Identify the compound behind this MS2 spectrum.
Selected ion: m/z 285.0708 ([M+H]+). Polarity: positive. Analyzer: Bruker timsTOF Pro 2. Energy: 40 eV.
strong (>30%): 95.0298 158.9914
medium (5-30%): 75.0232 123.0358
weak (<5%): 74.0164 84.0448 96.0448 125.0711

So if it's [M+H]+, the molecule itself is 285.0708 - 1.0073 = 284.0635 Da.
Taking C12H13FN2O3S from the 47 candidates at 10 ppm (+1.5 ppm error, RDBE 7).
MS2 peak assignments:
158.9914 C6H4FO2S+, loss of C6H10N2O
96.0448 C5H6NO+, loss of C7H8FNO2S
95.0298 C6H4F+, loss of C6H10N2O3S
75.0232 C6H3+, loss of C6H11FN2O3S
Output: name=4-fluoro-N-methyl-N-[(3-methyl-1,2-oxazol-5-yl)methyl]benzene-1-sulfonamide; formula=C12H13FN2O3S; smiles=Cc1cc(CN(C)S(=O)(=O)c2ccc(F)cc2)on1
